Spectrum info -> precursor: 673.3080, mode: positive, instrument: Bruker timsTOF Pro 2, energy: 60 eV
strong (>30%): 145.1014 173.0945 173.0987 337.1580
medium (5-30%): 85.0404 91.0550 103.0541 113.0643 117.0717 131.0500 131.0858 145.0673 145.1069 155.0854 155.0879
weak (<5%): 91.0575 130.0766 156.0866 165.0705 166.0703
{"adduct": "[2M+H]+", "formula": "C17H24N2O3S", "fragments": "337.1580 C17H25N2O3S+; 173.0945 C12H13O+; 145.1014 C11H13+", "diagnostic_ions": "91.0550 = benzyl/tropylium", "rdbe": "7", "groups": "amide, sulfonamide, benzene ring, pyrrolidine", "smiles": "C(CC1(C(=O)N2CCC(NS(C)(=O)=O)C2)CC1)c1ccccc1"}
